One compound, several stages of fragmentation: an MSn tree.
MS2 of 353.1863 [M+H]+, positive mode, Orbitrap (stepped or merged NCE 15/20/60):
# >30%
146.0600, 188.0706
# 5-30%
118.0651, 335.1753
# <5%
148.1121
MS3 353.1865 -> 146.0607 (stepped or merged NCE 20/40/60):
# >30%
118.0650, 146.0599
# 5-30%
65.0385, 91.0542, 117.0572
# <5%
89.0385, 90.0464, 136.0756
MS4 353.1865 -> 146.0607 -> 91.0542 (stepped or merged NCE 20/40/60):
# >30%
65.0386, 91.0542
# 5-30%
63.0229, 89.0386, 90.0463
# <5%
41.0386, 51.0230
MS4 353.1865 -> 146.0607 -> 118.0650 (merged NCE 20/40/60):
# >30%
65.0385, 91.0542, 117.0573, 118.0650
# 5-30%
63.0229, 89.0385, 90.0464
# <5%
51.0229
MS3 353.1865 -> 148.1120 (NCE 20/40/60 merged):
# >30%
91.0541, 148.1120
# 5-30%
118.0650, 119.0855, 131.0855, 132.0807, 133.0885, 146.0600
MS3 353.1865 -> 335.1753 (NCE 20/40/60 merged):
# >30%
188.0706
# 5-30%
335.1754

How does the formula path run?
C21H25N2O3+ -(C12H17NO2)-> C9H8NO+ -(C2HNO)-> C7H7+
C21H25N2O3+ -(C12H17NO2)-> C9H8NO+ -(CO)-> C8H8N+
C21H25N2O3+ -(C11H11NO3)-> C10H14N+
C21H25N2O3+ -(H2O)-> C21H23N2O2+
Formula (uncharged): C21H24N2O3. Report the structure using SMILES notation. CC(=O)N1CCc2cc(C(=O)NCC(O)c3cc(C)cc(C)c3)ccc21.
